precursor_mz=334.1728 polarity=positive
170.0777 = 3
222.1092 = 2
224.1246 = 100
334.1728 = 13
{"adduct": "[M+H]+", "neutral_mass": "333.1653", "formula": "C18H21F2N3O", "smiles": "Cc1cnc(OCC2CCCN(Cc3cc(F)cc(F)c3)C2)nc1", "instrument": "Orbitrap ID-X", "collision_energy": "NCE 20"}
